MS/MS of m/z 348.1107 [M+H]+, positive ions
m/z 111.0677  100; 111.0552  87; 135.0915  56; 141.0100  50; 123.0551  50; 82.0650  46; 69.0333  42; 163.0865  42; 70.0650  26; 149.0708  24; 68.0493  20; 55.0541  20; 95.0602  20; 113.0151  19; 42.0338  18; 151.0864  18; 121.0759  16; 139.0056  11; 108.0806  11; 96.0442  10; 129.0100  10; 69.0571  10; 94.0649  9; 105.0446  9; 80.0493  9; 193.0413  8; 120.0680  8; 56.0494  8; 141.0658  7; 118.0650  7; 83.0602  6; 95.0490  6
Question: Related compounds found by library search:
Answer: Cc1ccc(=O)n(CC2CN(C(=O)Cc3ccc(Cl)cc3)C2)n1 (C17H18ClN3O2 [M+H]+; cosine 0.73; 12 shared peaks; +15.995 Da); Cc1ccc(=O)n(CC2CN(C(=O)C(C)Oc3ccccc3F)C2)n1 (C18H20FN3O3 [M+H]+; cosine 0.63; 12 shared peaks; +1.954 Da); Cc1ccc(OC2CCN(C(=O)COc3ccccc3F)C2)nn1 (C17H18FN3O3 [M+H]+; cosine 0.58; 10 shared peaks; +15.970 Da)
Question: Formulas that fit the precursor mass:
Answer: C17H18ClN3O3 (-0.7 ppm), C13H22ClF3NO2P (+1.6 ppm), C10H18ClN9OS (-2.7 ppm), C11H18F4N3O3P (+3.6 ppm); 34 CHNOPSFCl formulas within 5 ppm
Question: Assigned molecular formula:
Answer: C17H18ClN3O3
Question: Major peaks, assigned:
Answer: 135.0915 C8H11N2+, 111.0677 C6H9NO+, 111.0552 C5H7N2O+
Question: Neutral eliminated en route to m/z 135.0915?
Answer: C9H8ClNO3
Question: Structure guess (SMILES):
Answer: Cc1ccc(=O)n(CC2CN(C(=O)COc3cccc(Cl)c3)C2)n1
Question: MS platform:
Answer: Orbitrap ID-X
Question: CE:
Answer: 60% (normalized)
